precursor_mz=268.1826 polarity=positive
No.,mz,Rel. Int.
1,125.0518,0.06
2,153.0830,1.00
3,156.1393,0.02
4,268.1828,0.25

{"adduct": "[M+H]+", "formula": "C14H22FN3O", "precursor_ion": "C14H23FN3O+", "fragments": "153.0830 C8H10FN2+, 125.0518 C6H6FN2+", "smiles": "CC1CN(CCCNc2ccc(F)cn2)CC(C)O1", "name": "N-[3-(2,6-dimethylmorpholin-4-yl)propyl]-5-fluoropyridin-2-amine", "instrument": "Bruker timsTOF Pro 2", "collision_energy": "20 eV", "ccs": "159.2"}
